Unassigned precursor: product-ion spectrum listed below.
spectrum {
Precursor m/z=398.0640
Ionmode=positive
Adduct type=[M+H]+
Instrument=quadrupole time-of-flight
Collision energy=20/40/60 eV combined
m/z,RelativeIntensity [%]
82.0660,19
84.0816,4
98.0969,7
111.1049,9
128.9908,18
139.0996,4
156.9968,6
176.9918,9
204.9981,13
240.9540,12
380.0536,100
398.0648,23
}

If [M+H]+ is correct, the neutral compound is 398.0640 - 1.0073 = 397.0567 Da.
Mass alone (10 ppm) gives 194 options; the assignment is C15H18ClF2NO5S, error +1.2 ppm, RDBE 6.
The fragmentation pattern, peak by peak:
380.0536 C15H17ClF2NO4S+, loss of water (H2O)
240.9540 C7H4ClF2O3S+, loss of C8H15NO2
176.9918 C7H4ClF2O+, loss of C8H15NO4S
111.1049 C7H13N+, loss of C8H6ClF2O5S
98.0969 C6H12N+, loss of C9H7ClF2O5S
84.0816 C5H10N+, loss of C10H9ClF2O5S; tetrahydropyridinium (piperidine type)
82.0660 C5H8N+, loss of C10H11ClF2O5S
Note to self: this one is O=C(O)CCC1CCN(S(=O)(=O)c2ccc(OC(F)F)c(Cl)c2)CC1, C15H18ClF2NO5S.
